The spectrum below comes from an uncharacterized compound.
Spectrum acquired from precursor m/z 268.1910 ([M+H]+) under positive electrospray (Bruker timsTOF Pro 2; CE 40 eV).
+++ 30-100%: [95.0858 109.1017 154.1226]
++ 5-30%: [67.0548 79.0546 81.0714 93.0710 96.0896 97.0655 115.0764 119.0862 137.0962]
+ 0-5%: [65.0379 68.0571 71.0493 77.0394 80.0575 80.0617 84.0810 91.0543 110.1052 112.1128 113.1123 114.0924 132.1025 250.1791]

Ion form [M+H]+; neutral M computed as 268.1910 - 1.0073 = 267.1837.
Accurate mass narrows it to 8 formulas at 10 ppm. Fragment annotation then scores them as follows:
C15H25NO3 +1.0 ppm, 97%
C12H26FNO4 -3.2 ppm, 5%
C9H26N5O2P +4.9 ppm, 17%
C8H22FN7O2 +6.8 ppm, 25%
C13H22FN5 -8.2 ppm, 86%
Peak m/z 97.0655 is consistent with C6H9O+, a subformula of C15H25NO3 but not of C13H22FN5.
Of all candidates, C15H25NO3 explains the product ions best (+1.0 ppm, RDBE 4).
Assign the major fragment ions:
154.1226 C9H16NO+, loss of C6H10O2
137.0962 C9H13O+, loss of C6H13NO2
119.0862 C9H11+, loss of C6H15NO3
109.1017 C8H13+, loss of C7H13NO3
97.0655 C6H9O+, loss of C9H17NO2
95.0858 C7H11+, loss of C8H15NO3
93.0710 C7H9+, loss of C8H17NO3
79.0546 C6H7+, loss of C9H19NO3
67.0548 C5H7+, loss of C10H19NO3
Possible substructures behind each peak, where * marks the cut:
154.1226 *NC(=O)CC1CC2CCC1C2
137.0962 *C(=O)CC1CC2CCC1C2
109.1017 *CC1CC2CCC1C2
97.0655 *CC1(*)CCOCC1
Verdict: O=C(CC1CC2CCC1C2)NC1(CO)CCOCC1 (formula C15H25NO3).
